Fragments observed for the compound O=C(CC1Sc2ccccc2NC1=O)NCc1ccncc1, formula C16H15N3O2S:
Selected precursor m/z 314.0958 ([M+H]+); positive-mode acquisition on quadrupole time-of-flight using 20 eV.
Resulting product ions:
314.0964 100 C16H16N3O2S+
206.0276 81 C10H8NO2S+
109.0764 63 C6H9N2+
164.0169 27 C8H6NOS+
208.0249 6
178.0323 3 C9H8NOS+
188.0169 3 C10H6NOS+
136.0219 3 C7H6NS+
108.0682 2 C6H8N2+
CCS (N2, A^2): 176.0
